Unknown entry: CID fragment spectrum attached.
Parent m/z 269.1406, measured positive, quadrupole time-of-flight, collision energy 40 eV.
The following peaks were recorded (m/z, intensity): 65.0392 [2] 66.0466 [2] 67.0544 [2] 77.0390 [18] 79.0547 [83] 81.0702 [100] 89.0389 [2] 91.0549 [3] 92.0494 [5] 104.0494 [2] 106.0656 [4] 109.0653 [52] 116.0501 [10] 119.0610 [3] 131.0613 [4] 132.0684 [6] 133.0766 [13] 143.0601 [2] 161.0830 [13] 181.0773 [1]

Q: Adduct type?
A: [M+H]+
Q: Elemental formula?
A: C15H16N4O
Q: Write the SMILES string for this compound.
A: O=C(Nc1ccccc1-n1ccnn1)C1C2CCCC21
